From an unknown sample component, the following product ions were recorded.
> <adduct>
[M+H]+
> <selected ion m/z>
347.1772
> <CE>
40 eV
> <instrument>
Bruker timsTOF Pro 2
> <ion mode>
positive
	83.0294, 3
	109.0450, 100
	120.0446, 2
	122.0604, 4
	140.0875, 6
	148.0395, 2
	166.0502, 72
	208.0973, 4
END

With [M+H]+ as the ion type, we get M = 347.1772 - 1.0073 = 346.1699.
Mass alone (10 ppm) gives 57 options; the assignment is C19H23FN2O3, error +1.9 ppm, RDBE 9.
Product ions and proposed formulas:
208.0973 C11H14NO3+, loss of C8H10FN
166.0502 C8H8NO3+, loss of C11H16FN
140.0875 C8H11FN+, loss of C11H13NO3
122.0604 C7H8NO+, loss of C12H16FNO2
109.0450 C7H6F+, loss of C12H18N2O3; fluorobenzyl
Each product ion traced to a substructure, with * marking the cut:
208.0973 *C(=O)c1[nH]c(C)c(C(=O)OC(C)C)c1C
166.0502 *OC(=O)c1c(C)[nH]c(C(*)=O)c1C
140.0875 *N(C)Cc1ccccc1F
109.0450 *Cc1ccccc1F
Record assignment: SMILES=Cc1[nH]c(C(=O)N(C)Cc2ccccc2F)c(C)c1C(=O)OC(C)C; formula=C19H23FN2O3
